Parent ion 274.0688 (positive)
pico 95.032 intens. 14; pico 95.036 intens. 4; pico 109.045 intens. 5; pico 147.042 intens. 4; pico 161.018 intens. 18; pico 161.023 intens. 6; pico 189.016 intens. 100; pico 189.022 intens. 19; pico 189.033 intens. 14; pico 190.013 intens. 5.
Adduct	[M+H-H2O]+
Formula	C12H12F3NO4
Fragments	189.016 C8H4F3O2+, 147.042 C7H6F3+, 95.036 C5H5NO+
Smiles	CC(C(=O)O)N(C)C(=O)c1cccc(OC(F)(F)F)c1
Instrument	Bruker timsTOF Pro 2
Collision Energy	40 eV
Ccs	154.0
